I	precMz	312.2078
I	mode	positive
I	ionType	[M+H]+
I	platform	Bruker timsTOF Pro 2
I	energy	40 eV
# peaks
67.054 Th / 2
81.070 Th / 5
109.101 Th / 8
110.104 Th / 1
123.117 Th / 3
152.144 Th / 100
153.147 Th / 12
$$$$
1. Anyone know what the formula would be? C19H25N3O
2. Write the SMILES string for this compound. CC1CC2CCCCC2N1Cc1nnc(Cc2ccccc2)o1
